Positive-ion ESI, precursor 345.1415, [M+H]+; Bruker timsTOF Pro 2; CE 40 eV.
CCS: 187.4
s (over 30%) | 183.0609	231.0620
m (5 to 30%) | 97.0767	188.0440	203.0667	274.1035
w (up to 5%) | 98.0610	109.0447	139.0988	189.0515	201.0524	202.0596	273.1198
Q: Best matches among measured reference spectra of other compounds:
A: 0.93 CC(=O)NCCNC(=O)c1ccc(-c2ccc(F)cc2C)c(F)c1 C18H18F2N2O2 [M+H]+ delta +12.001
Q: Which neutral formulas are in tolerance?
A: C14H30ClO3PS (+0.1 ppm), C19H18F2N2O2 (+1.7 ppm), C12H25ClN2O7 (-2.3 ppm), C14H19ClF2N6 (+4.2 ppm); 71 CHNOPSFCl formulas within 10 ppm
Q: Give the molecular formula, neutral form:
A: C19H18F2N2O2
Q: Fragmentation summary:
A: 274.1035 C16H14F2NO+; 273.1198 C16H15F2N2+; 231.0620 C14H9F2O+; 203.0667 C13H9F2+; 188.0440 C12H6F2+; 183.0609 C13H8F+; 97.0767 C5H9N2+
Q: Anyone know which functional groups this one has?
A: amide, lactam, benzene ring, aryl fluoride
Q: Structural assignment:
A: Cc1cc(F)ccc1-c1ccc(C(=O)N2CCNC(=O)CC2)cc1F
Q: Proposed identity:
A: 1-{2,4'-difluoro-2'-methyl-[1,1'-biphenyl]-4-carbonyl}-1,4-diazepan-5-one
